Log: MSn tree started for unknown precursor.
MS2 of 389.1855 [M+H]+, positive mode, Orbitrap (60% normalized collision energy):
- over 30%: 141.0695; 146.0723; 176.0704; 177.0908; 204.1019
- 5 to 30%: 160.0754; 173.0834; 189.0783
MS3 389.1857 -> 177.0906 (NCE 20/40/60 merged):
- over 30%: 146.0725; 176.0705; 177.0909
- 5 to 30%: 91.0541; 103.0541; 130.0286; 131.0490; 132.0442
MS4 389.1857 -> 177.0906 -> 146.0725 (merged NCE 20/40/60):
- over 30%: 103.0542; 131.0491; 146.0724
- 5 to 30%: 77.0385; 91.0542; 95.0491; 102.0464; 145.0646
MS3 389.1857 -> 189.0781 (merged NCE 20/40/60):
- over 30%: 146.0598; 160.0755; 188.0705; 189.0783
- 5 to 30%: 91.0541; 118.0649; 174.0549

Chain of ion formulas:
C24H25N2O3+ -(C13H12N2O)-> C11H13O2+ -(CH3O)-> C10H10O+
C24H25N2O3+ -(C13H14NO)-> C11H11NO2+
FORMULA: C24H24N2O3
SMILES: COc1cc2c(cc1OC)C(=NNC(=O)Cc1cccc3ccccc13)CCC2
